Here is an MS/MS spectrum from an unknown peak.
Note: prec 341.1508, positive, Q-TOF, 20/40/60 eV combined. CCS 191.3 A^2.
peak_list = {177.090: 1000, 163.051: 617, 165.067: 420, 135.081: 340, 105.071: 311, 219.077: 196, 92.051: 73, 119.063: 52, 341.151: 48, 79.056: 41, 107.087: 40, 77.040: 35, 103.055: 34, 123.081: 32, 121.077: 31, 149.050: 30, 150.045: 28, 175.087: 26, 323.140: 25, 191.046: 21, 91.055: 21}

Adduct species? [M+H]+. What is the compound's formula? C19H20N2O4. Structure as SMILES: Cc1cccc(OCCC(=O)Nc2ccc3c(c2)oc(=O)n3C)c1C.
